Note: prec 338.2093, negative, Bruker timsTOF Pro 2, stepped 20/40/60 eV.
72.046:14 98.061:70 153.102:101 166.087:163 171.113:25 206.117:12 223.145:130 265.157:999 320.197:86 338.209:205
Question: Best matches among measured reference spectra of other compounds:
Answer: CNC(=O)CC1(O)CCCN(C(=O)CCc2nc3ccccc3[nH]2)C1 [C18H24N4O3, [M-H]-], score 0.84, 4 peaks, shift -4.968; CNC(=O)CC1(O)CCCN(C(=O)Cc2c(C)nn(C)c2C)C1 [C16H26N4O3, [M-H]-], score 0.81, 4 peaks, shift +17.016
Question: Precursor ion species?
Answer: [M-H]-
Question: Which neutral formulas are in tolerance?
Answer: C17H29N3O4 (+2.3 ppm), C15H26FN7O (-5.0 ppm), C18H30FN3S (+6.3 ppm), C12H27F2N7O2 (-8.4 ppm), C15H28F3N3O2 (+9.5 ppm); 24 CHNOPSFCl formulas within 10 ppm
Question: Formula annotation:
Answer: C17H29N3O4
Question: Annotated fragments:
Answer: 320.197 C17H26N3O3-; 265.157 C14H21N2O3-; 223.145 C12H19N2O2-; 166.087 C9H12NO2-; 153.102 C8H13N2O-
Question: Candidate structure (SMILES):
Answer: CNC(=O)CC1(O)CCCN(C(=O)C2(NC(C)=O)CCCCC2)C1
